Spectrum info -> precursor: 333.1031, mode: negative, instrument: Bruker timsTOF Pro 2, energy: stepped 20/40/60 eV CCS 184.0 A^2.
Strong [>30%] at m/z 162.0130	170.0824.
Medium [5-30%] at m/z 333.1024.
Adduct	[M-H]-
Formula	C15H18N4O3S
Fragments	170.0824 C8H12NO3-; 162.0130 C7H4N3S-
Smiles	s1c(C(=O)NCC(O)C2CCOCC2)cnc1-c1ncccn1
